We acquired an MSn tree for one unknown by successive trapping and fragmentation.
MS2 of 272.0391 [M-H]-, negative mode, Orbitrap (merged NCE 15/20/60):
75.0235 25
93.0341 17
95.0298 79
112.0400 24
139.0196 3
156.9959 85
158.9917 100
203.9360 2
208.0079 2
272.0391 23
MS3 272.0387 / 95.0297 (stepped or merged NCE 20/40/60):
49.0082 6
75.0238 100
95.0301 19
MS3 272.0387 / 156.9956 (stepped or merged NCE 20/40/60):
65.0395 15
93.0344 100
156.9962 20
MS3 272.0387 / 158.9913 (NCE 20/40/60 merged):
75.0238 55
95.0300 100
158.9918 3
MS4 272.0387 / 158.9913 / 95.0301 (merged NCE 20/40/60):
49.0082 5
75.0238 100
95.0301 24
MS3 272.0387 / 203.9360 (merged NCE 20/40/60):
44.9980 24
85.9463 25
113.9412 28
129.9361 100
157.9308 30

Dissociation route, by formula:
C11H11FNO4S-, minus C5H7NO4S gives C6H4F-
- Formula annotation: C11H12FNO4S
- Give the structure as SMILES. O=C(O)C1CCCN1S(=O)(=O)c1ccccc1F
